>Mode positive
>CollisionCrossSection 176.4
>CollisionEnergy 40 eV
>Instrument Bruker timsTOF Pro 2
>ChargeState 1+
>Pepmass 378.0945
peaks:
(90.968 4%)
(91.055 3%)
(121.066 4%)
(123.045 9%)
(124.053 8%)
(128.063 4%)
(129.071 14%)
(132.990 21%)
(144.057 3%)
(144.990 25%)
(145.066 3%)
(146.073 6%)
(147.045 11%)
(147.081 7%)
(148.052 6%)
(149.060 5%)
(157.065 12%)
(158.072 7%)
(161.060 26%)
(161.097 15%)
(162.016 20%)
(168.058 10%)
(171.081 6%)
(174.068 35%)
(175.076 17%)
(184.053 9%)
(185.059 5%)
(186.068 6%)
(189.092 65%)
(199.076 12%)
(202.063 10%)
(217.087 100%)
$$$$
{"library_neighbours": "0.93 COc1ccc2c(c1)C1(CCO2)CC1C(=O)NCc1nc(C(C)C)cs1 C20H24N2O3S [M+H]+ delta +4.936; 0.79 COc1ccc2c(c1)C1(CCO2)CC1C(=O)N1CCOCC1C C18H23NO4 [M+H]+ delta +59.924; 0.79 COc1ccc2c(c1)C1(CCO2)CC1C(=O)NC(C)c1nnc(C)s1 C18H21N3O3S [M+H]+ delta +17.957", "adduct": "[M+H]+", "formula": "C17H19N3O3S2", "fragments": "217.087 C13H13O3+; 189.092 C12H13O2+; 175.076 C11H11O2+; 162.016 C4H8N3S2+; 161.097 C11H13O+; 161.060 C10H9O2+; 144.990 C4H5N2S2+; 132.990 C3H5N2S2+", "smiles": "COc1ccc2c(c1)C1(CCO2)CC1C(=O)NCc1nnc(SC)s1"}
